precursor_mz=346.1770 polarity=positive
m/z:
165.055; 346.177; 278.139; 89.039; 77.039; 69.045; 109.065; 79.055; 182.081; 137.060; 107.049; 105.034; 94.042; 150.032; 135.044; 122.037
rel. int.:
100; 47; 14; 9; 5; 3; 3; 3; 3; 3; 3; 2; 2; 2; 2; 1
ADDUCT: [M+H]+
FORMULA: C18H23N3O4
FRAGMENTS: 278.139 C15H20NO4+; 165.055 C9H9O3+; 89.039 C7H5+; 77.039 C6H5+; 69.045 C3H5N2+
GROUPS: amide, alcohol, methoxy, benzene ring, imidazole
SMILES: c1cc(C(=O)NC2CC(Cn3ccnc3)CC2O)c(OC)cc1CO
NAME: rac-N-[(1R,2R)-2-hydroxy-4-[(1H-imidazol-1-yl)methyl]cyclopentyl]-4-(hydroxymethyl)-2-methoxybenzamide
INSTRUMENT: Bruker timsTOF Pro 2
COLLISION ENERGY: stepped 20/40/60 eV
CCS: 190.7
